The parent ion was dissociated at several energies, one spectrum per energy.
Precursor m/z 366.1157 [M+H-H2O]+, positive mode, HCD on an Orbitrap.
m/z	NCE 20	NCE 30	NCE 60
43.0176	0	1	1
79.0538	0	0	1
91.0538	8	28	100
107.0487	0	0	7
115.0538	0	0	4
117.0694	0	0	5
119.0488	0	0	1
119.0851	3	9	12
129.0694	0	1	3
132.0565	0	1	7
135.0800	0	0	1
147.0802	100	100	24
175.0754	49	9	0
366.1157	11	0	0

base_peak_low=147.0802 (C10H11O+); base_peak_high=91.0538 (C7H7+)
FORMULA: C21H21NO4S
SMILES: COc1ccccc1C1(C(=O)NCC(O)(c2ccoc2)c2cccs2)CC1
